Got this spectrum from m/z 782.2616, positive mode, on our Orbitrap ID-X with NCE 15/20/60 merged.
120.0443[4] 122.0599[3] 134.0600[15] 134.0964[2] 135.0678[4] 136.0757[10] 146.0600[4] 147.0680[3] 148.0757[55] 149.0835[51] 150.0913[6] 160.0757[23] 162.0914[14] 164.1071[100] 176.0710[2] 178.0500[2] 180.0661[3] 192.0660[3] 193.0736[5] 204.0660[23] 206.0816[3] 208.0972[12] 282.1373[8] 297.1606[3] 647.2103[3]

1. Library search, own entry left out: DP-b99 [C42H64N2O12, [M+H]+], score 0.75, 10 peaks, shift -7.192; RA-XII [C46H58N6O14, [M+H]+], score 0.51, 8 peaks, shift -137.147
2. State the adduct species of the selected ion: [M+NH4]+
3. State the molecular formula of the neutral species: C34H40N2O18
4. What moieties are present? ester; aniline nitrogen; benzene ring
5. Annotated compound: Bapta-am
6. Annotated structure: CC(=O)OCOC(=O)CN(CC(=O)OCOC(C)=O)c1ccccc1OCCOc1ccccc1N(CC(=O)OCOC(C)=O)CC(=O)OCOC(C)=O
